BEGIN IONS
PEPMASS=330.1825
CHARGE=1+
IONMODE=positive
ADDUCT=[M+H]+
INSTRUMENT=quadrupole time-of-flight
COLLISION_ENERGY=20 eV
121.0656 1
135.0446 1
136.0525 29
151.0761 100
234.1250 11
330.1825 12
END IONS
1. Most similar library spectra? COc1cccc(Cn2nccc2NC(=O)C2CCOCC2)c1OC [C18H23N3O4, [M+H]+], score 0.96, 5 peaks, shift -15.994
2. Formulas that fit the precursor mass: C18H23N3O3 (+3.9 ppm), C13H24ClN7O (+6.5 ppm), C15H25ClFN5 (-9.2 ppm); 34 CHNOPSFCl formulas within 10 ppm
3. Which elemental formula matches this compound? C18H23N3O3
4. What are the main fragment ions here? 234.1250 C12H16N3O2+; 151.0761 C9H11O2+; 136.0525 C6H6N3O+
5. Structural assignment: COc1cccc(Cn2nccc2NC(=O)C2CCCC2)c1OC
